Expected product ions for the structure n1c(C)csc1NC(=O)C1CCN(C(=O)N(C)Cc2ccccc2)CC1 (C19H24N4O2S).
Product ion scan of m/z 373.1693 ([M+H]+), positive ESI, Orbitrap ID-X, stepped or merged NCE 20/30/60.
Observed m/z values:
      Mass   Relative assignment
   112.076        999   C6H10NO+
    91.054        698      C7H7+
    61.010        267
    84.080        264    C5H10N+
   141.012        166  C5H5N2OS+
   252.081        136
   115.032         93   C4H7N2S+
   231.059         62
   373.170         45 C19H25N4O2S+
    56.049         45     C3H6N+
    79.021         39
    67.054         37      C5H7+
   157.011         35
